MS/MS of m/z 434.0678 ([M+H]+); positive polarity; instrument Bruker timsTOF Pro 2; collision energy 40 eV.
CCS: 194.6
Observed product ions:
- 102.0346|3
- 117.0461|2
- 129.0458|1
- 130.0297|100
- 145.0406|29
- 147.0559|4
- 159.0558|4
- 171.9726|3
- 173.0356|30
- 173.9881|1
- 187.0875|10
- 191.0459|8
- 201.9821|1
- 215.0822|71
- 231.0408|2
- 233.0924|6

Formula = C20H17Cl2N3O4
Groups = ester, amide, benzene ring, aryl chloride
Smiles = CCCn1nc(C(=O)OCC(=O)Nc2c(Cl)cccc2Cl)c2ccccc2c1=O
